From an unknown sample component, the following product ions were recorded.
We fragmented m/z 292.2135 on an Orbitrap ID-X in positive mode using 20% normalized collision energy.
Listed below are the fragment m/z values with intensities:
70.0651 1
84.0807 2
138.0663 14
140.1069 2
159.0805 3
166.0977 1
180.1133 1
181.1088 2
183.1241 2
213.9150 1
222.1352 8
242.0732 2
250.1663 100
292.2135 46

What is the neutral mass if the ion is [M+H]+? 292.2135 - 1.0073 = 291.2062 Da.
Within 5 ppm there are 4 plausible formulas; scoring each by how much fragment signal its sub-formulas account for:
C15H25N5O +1.1 ppm, 98%
C15H33NS2 +2.7 ppm, 80%
C12H26FN5O2 -2.8 ppm, 3%
C13H30N3O2P -4.6 ppm, 3%
Flag: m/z 138.0663 has no C15H33NS2-derived formula; C15H25N5O gives C6H8N3O+.
The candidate C15H25N5O wins on explained fragment intensity; error +1.1 ppm, RDBE 6.
Annotated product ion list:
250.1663 C12H20N5O+, loss of propene (C3H6)
222.1352 C10H16N5O+, loss of C5H10
138.0663 C6H8N3O+, loss of C9H18N2
Putative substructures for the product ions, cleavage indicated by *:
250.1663 *Oc1cc(N2CCN(C3CCNC3)CC2)ncn1
Structure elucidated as CC(C)Oc1cc(N2CCN(C3CCNC3)CC2)ncn1; its formula is C15H25N5O.
